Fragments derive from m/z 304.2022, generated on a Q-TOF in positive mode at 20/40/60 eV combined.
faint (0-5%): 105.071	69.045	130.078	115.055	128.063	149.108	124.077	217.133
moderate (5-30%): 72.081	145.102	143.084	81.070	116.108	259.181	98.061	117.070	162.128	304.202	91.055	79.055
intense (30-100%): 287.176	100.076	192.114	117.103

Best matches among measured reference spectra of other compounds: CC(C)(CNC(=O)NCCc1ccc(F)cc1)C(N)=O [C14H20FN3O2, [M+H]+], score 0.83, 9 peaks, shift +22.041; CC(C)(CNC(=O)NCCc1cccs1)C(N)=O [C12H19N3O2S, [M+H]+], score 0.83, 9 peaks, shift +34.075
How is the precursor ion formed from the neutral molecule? [M+H]+
What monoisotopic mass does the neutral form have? 303.1947
Candidate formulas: C17H25N3O2 (+0.8 ppm), C10H25N9S (-1.4 ppm), C15H30NO3P (-4.6 ppm), C12H25F4N3O (+5.1 ppm), C13H21N9 (+9.7 ppm); 10 CHNOPSFCl formulas within 10 ppm
Assigned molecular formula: C17H25N3O2
Parent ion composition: C17H26N3O2+
Can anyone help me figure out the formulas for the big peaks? 287.176 C17H23N2O2+, 192.114 C10H14N3O+, 117.103 C5H13N2O+, 100.076 C5H10NO+, 72.081 C4H10N+
Which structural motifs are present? amide, urea, benzene ring
Which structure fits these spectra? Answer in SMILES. CC1(CNC(=O)NCC(C)(C)C(N)=O)Cc2ccccc2C1
Annotated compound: 2,2-dimethyl-3-({[(2-methyl-2,3-dihydro-1H-inden-2-yl)methyl]carbamoyl}amino)propanamide
